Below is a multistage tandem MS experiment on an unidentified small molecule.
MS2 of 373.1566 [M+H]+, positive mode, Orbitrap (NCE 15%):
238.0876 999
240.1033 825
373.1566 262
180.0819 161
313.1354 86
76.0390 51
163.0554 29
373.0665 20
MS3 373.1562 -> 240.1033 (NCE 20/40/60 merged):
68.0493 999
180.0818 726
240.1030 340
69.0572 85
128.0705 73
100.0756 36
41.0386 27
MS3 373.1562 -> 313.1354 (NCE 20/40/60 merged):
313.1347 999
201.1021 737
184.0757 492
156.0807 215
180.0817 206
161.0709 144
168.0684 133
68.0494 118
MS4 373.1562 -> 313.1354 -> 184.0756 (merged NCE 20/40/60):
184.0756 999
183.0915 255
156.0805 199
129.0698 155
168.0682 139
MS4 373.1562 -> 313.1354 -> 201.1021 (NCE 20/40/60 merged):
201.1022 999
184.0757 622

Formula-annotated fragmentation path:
C20H22FN2O4+ -(C8H7NO)-> C12H15FNO3+
C20H22FN2O4+ -(C2H4O2)-> C18H18FN2O2+ -(C6H8FNO)-> C12H10NO+
C20H22FN2O4+ -(C2H4O2)-> C18H18FN2O2+ -(C6H5FO)-> C12H13N2O+
Give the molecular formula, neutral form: C20H21FN2O4. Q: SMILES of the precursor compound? COC(=O)C1CC(Oc2ccccc2F)CN1C(=O)Nc1cccc(C)c1.
